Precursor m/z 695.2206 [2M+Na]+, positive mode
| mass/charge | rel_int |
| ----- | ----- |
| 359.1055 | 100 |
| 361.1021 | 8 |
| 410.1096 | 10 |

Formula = C16H18ClFN4O
Instrument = Bruker timsTOF Pro 2
Collision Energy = 40 eV
Ccs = 266.7
